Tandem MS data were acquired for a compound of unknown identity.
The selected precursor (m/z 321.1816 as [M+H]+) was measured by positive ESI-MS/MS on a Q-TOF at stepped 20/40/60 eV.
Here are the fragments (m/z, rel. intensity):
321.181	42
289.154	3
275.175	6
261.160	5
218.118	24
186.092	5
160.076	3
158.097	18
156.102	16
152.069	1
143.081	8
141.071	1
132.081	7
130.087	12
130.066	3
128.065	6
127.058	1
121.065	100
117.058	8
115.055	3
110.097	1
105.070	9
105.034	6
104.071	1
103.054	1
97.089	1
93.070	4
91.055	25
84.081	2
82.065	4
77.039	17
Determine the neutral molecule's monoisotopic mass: 320.1736. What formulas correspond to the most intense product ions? 218.118 C13H16NO2+; 121.065 C8H9O+; 91.055 C7H7+. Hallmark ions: 91.055 = benzyl/tropylium; 77.039 = phenyl. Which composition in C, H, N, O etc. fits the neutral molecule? C17H24N2O4. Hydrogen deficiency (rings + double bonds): 7. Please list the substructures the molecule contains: carboxylic acid; amide; methoxy; tertiary amine; benzene ring. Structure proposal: CCN(CC(=O)O)C1CC(NC(=O)C(OC)c2ccccc2)C1. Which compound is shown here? 2-{ethyl[3-(2-methoxy-2-phenylacetamido)cyclobutyl]amino}acetic acid.
